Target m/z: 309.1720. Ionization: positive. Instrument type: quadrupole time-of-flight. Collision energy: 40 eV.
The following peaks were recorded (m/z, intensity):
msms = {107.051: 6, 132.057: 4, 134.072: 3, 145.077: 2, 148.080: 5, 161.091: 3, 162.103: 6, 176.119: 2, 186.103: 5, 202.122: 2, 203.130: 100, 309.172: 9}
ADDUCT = [M+H]+
NEUTRAL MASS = 308.1637
CANDIDATE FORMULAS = C10H22ClFN8 (+2.4 ppm), C18H20N4O (+3.3 ppm), C13H26FN2O3P (-5.8 ppm), C17H24O5 (+7.6 ppm), C11H17FN10 (+8.3 ppm); 23 CHNOPSFCl formulas within 10 ppm
FORMULA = C18H20N4O
FRAGMENTS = 203.130 C11H15N4+, 186.103 C11H12N3+, 134.072 C7H8N3+, 132.057 C7H6N3+, 107.051 C7H7O+
SMILES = Cc1nc(N2Cc3ccccc3OC(C)(C)C2)c2cc[nH]c2n1
